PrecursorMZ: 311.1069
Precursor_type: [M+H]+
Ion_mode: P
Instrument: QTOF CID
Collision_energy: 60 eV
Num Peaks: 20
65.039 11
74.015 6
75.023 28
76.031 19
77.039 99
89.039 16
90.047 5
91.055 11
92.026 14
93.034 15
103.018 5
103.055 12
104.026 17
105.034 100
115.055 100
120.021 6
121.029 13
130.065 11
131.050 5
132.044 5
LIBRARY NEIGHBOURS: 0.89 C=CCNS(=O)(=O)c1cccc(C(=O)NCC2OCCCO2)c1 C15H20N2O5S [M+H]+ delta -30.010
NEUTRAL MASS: 310.0987
FORMULA: C14H18N2O4S
DIAGNOSTIC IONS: 105.034 = benzoyl; 77.039 = phenyl
SMILES: C=CCNS(=O)(=O)c1cccc(C(=O)N2CC(OC)C2)c1
NAME: 3-(3-methoxyazetidine-1-carbonyl)-N-(prop-2-en-1-yl)benzene-1-sulfonamide
